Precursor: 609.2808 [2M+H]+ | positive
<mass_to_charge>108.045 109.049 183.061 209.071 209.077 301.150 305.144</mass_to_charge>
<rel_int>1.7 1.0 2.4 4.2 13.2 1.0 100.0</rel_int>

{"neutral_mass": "304.1358", "formula": "C15H20N4OS", "groups": "amide, thioether, pyrazole", "smiles": "c1[nH]cc(C)c1C(=O)N1CCSCC1c1cnn(CC)c1", "instrument": "Bruker timsTOF Pro 2", "collision_energy": "20 eV", "ccs": "250.5"}
